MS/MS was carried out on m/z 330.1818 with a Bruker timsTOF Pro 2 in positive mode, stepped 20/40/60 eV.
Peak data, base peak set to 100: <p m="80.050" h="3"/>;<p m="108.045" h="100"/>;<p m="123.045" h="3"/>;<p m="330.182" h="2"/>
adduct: [M+H]+
neutral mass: 329.1739
precursor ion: C18H24N3O3+
formula: C18H23N3O3
rdbe: 9
smiles: O=C(NC1CCN(C(=O)c2ccn(C)c2)CC1)c1cc(C)oc1C
